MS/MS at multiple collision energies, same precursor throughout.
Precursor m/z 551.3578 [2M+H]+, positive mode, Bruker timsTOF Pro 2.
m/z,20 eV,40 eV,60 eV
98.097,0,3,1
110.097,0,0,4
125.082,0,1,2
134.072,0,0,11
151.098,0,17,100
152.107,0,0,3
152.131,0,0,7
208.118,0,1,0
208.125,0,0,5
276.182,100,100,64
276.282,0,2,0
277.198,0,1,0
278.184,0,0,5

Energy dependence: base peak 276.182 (C14H22N5O+) at low CE -> 151.098 (C7H11N4+) at high CE.
1. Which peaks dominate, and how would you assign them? 276.182 C14H22N5O+, 151.098 C7H11N4+, 134.072 C7H8N3+
2. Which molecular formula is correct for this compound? C14H21N5O
3. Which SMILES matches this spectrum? CC1=CCCN(C(=O)C2Cn3c(C)nnc3CN2C)C1
